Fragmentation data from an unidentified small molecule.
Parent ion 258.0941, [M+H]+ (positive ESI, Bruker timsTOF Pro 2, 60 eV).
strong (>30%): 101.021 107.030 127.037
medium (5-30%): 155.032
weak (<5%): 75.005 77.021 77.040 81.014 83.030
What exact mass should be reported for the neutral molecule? 257.0863. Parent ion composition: C12H14F2NO3+. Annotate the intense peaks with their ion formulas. 155.032 C8H5F2O+, 127.037 C7H5F2+. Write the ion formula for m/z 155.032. C8H5F2O+. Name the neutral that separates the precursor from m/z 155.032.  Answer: C4H9NO2. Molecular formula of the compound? C12H13F2NO3. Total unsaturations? 6. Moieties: ester, amide, methoxy, benzene ring, aryl fluoride. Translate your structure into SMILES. COC(=O)C(C)NC(=O)c1cc(C)c(F)cc1F.
